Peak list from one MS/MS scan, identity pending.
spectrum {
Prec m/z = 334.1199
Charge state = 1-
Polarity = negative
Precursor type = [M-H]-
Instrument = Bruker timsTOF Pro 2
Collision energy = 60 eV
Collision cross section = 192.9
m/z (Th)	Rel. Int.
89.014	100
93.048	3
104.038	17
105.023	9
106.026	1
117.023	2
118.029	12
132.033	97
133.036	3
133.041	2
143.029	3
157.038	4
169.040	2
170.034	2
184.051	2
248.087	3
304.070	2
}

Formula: C19H17N3O3
Smiles: CCOc1ccc(-c2nc(Cn3ccc(C)c(C#N)c3=O)co2)cc1
Name: 1-{[2-(4-ethoxyphenyl)-1,3-oxazol-4-yl]methyl}-4-methyl-2-oxo-1,2-dihydropyridine-3-carbonitrile
